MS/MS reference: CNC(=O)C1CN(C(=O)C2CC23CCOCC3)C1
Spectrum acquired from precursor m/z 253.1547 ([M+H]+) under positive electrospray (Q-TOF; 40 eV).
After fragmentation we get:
91.0543 : 100 [C7H7+] | 77.0386 : 85 [C6H5+] | 86.0600 : 48 [C4H8NO+] | 93.0700 : 43 [C7H9+] | 115.0870 : 39 [C5H11N2O+] | 81.0698 : 6 [C6H9+] | 95.0487 : 5 [C6H7O+] | 83.0489 : 4 [C5H7O+]
CCS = 155.2
